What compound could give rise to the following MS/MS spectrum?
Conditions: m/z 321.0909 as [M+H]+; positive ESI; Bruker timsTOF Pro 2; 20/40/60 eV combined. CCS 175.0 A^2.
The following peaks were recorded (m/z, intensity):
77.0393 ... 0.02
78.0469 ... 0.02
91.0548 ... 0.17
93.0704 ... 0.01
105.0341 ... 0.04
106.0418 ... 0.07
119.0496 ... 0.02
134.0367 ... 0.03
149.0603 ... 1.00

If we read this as [M+H]+, the neutral should be 321.0909 - 1.0073 = 320.0836 Da.
Formula: C15H16N2O4S, +1.7 ppm, RDBE 9 (one of 78 candidates at 10 ppm).
MS2 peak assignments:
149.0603 C9H9O2+, loss of C6H8N2O2S
106.0418 C7H6O+, loss of C8H11N2O3S
105.0341 C7H5O+, loss of C8H12N2O3S; benzoyl
91.0548 C7H7+, loss of C8H10N2O4S
Proposed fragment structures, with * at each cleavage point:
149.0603 *C(=O)c1ccc(C)cc1OC
91.0548 *c1ccc(C)cc1*
All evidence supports C15H16N2O4S with the connectivity c1c(C)ccc(C(=O)NC(C)c2ncc(C(=O)O)s2)c1OC.
